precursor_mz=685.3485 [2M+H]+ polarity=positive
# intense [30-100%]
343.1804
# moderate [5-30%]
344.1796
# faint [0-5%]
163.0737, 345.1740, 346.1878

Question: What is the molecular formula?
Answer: C18H22N4O3
Question: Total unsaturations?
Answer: 10
Question: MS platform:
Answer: Bruker timsTOF Pro 2
Question: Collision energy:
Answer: 20 eV
Question: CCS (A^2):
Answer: 248.7
